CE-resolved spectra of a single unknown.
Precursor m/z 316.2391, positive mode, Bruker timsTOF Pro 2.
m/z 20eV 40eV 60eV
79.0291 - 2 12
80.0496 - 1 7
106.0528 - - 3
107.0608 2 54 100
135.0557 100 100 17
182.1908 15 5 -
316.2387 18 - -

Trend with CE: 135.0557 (C7H7N2O+) dominant early, 107.0608 (C6H7N2+) dominant late.
Q: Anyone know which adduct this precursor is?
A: [M+H]+
Q: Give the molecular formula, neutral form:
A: C19H29N3O
Q: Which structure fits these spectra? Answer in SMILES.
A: O=C(CCc1cnccn1)N1CCCC1CCC1CCCCC1
